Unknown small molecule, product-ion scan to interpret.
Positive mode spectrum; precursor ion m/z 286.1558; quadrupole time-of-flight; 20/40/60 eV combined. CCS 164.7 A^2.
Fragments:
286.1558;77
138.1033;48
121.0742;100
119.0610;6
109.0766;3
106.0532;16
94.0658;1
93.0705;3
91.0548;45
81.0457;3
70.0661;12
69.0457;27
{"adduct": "[M+H]+", "formula": "C16H19N3O2", "groups": "amide; methoxy; benzene ring; pyrrolidine; imidazole", "smiles": "COc1ccccc1CC(=O)N1CCCC1c1ncc[nH]1"}
